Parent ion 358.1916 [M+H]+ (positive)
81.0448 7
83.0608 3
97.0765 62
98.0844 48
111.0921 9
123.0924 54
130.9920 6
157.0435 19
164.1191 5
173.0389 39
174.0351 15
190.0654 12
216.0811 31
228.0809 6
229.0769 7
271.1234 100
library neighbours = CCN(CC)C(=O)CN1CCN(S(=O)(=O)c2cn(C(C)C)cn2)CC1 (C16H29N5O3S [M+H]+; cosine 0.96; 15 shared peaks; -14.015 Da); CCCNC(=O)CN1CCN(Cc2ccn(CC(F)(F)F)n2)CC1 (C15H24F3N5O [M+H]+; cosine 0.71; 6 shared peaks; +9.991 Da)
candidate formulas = C12H28FN5O4S (-0.8 ppm), C15H27N5O3S (+2.4 ppm), C16H28N3O4P (+7.2 ppm); 46 CHNOPSFCl formulas within 10 ppm
formula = C15H27N5O3S
fragments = 271.1234 C11H19N4O2S+; 229.0769 C8H13N4O2S+; 216.0811 C8H14N3O2S+; 157.0435 C6H9N2OS+; 123.0924 C7H11N2+; 111.0921 C6H11N2+; 98.0844 C5H10N2+; 97.0765 C5H9N2+
rdbe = 5
groups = amide; tertiary amine; sulfonamide; piperazine; imidazole
smiles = CC(C)NC(=O)CN1CCN(S(=O)(=O)c2cn(C(C)C)cn2)CC1
instrument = Bruker timsTOF Pro 2
collision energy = 40 eV
ccs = 187.8
